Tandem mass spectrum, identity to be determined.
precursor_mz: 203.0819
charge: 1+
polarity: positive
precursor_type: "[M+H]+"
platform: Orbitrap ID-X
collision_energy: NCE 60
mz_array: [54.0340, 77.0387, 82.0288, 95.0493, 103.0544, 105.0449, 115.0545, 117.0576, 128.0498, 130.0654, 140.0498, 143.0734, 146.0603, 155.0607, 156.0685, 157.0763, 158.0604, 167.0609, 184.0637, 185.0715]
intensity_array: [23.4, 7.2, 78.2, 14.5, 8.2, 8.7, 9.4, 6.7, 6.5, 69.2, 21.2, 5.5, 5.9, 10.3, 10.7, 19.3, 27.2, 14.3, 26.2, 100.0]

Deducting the [M+H]+ adduct from the precursor gives 203.0819 - 1.0073 = 202.0746 Da.
3 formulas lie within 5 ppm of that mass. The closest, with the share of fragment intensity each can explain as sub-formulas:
C11H10N2O2 +2.0 ppm, 97%
C6H13F3N2S -2.6 ppm, 0%
C8H11FN2O3 -3.7 ppm, 26%
Taking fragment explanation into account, C11H10N2O2 ranks highest (+2.0 ppm; RDBE 8).
The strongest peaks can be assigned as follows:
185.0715 C11H9N2O+, loss of water (H2O)
184.0637 C11H8N2O+, loss of H3O
167.0609 C11H7N2+, loss of two waters (H4O2)
158.0604 C10H8NO+, loss of CH3NO
157.0763 C10H9N2+, loss of CH2O2
156.0685 C10H8N2+, loss of CH3O2
155.0607 C10H7N2+, loss of CH4O2
77.0387 C6H5+, loss of C5H6N2O2; phenyl
Structural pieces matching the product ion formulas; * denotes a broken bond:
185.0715 *C1CCn2c1nc1ccccc1c2=O
184.0637 *C1CCn2c1nc1ccccc1c2=O
Natural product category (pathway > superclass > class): Alkaloids / Anthranilic acid alkaloids / Quinazoline alkaloids
Compound: Vasicinone. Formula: C11H10N2O2. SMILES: O=c1c2ccccc2nc2n1CCC2O.
